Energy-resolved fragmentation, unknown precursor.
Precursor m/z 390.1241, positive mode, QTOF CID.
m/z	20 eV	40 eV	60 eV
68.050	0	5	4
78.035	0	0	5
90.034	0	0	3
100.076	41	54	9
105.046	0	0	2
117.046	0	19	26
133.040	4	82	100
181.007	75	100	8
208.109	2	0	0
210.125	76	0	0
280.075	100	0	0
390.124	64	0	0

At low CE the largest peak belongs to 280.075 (C12H14N3O3S+); by high CE, 133.040 (C7H5N2O+) is largest.
{"adduct": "[M+H]+", "formula": "C17H19N5O4S", "smiles": "COC1CC(c2nc(C3CC3)no2)N(S(=O)(=O)c2c[nH]c3ncccc23)C1"}
